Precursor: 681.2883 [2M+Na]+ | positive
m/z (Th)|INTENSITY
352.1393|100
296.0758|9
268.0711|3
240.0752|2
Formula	C16H19N5O3
Precursor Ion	C32H38N10NaO6+
Fragments	296.0758 C12H11N5NaO3+
Smiles	COc1cc(OC)ccc1-c1noc(-c2cn(C(C)(C)C)nn2)n1
Instrument	Bruker timsTOF Pro 2
Collision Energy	40 eV
Ccs	259.2
